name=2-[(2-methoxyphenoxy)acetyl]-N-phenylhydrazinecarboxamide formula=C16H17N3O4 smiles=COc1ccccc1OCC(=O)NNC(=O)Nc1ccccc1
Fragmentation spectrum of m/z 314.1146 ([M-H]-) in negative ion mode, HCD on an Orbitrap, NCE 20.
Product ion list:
large (> 30 %):
123.0447 [C7H7O2-]; 195.0769 [C9H11N2O3-]
medium (5–30 %):
180.0534 [C8H8N2O3-]
small (≤ 5 %):
314.1139 [C16H16N3O4-]; 92.0502 [C6H6N-]; 163.0507 [C8H7N2O2-]; 121.0400; 71.0244 [C2H3N2O-]; 108.0449; 108.0214; 41.0028 [C2HO-]
